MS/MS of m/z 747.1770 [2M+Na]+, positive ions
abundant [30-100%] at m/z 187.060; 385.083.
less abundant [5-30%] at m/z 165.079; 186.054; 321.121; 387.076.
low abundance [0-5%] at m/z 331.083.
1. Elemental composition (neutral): C17H18N2O5S
2. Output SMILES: CNC(=O)c1ccc(S(=O)(=O)N(C)c2ccccc2C(=O)OC)cc1
3. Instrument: Bruker timsTOF Pro 2
4. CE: 60 eV
5. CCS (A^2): 259.3
